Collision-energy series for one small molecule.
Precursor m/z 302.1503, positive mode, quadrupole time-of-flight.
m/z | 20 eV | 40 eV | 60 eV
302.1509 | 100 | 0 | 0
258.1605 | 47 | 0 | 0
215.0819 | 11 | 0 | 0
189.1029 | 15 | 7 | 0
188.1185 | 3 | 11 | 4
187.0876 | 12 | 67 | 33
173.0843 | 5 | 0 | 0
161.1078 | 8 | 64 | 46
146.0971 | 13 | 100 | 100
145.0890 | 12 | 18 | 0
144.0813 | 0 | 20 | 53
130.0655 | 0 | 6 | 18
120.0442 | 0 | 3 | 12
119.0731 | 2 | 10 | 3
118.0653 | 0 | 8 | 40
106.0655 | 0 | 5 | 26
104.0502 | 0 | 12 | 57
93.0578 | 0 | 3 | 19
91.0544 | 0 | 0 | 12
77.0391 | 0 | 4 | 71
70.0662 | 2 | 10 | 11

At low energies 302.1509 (C16H20N3O3+) dominates the spectrum; 146.0971 (C10H12N+) does so at high energies.
ADDUCT	[M+H]+
FRAGMENTS	258.1605 C15H20N3O+, 215.0819 C12H11N2O2+, 188.1185 C11H14N3+, 146.0971 C10H12N+, 145.0890 C10H11N+, 144.0813 C10H10N+, 130.0655 C9H8N+, 120.0442 C7H6NO+
FORMULA	C16H19N3O3
SMILES	CCCc1nn(C2CCCN(c3ccccc3)C2=O)c(=O)o1
